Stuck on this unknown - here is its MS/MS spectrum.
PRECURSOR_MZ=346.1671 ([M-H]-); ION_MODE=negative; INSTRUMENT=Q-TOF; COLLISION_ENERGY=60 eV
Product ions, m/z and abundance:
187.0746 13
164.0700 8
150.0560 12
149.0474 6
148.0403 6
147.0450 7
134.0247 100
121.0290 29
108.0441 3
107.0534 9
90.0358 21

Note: [M-H]- assumed; M = 346.1671 + 1.0073 = 347.1744 Da.
Taking C19H25NO5 from the 36 candidates at 10 ppm (+3.2 ppm error, RDBE 8).
Taking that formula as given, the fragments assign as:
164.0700 C9H10NO2-, loss of C10H14O3
150.0560 C8H8NO2-, loss of C11H16O3
148.0403 C8H6NO2-, loss of C11H18O3
147.0450 C9H7O2-, loss of C10H17NO3
134.0247 C7H4NO2-, loss of C12H20O3
121.0290 C7H5O2-, loss of C12H19NO3
108.0441 C6H6NO-, loss of C13H18O4
Fragment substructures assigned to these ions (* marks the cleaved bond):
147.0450 *C(=O)C1(C(*)=O)CC2(CCC2)C1
This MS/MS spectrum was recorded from COc1ccc(CN(C)C(=O)C2(C(=O)O)CC3(CCC3)C2)c(OC)c1, which has the formula C19H25NO5.
